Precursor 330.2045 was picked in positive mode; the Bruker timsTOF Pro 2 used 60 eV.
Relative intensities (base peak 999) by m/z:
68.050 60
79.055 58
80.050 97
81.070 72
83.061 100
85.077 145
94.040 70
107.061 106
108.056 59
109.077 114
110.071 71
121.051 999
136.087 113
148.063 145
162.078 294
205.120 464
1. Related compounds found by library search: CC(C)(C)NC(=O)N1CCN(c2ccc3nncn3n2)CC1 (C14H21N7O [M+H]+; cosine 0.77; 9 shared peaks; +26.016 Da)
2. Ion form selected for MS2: [M+H]+
3. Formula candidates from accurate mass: C16H23N7O (+2.5 ppm), C15H28ClN5O (-3.1 ppm), C12H29ClFN5O2 (-6.6 ppm); 23 CHNOPSFCl formulas within 10 ppm
4. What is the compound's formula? C16H23N7O
5. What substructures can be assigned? urea; piperazine
6. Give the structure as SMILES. O=C(NC1CCCCC1)N1CCN(c2ccc3nncn3n2)CC1
